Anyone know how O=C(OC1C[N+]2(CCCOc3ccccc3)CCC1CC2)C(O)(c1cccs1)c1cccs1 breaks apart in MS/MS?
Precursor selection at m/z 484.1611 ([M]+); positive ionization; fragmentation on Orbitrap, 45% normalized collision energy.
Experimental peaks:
# m/z	Rel. Int.
96.0808	4
107.0492	5
124.1122	11
135.0806	6
140.1072	8
152.1437	3
194.9936	3
216.1389	16
244.1702	3
262.1808	100
